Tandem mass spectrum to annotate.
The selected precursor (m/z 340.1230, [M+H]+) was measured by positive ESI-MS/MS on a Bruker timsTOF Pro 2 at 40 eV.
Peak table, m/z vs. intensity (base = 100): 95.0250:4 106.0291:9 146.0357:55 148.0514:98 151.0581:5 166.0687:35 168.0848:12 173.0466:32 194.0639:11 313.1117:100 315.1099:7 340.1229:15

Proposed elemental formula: C17H17N5OS. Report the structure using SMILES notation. O=C(c1ccc(-n2cncn2)nc1)N1CCC(c2ccsc2)CC1.
